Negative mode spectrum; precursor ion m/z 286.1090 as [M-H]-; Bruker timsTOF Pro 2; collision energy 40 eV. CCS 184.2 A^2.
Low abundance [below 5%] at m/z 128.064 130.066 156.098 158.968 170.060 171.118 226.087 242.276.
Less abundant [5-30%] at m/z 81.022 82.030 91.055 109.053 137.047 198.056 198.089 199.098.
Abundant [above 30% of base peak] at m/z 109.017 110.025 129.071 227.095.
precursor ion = C16H16NO4-
formula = C16H17NO4
rdbe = 9
smiles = Cc1cccc(C(C)(C)NC(=O)c2cc(C(=O)O)co2)c1
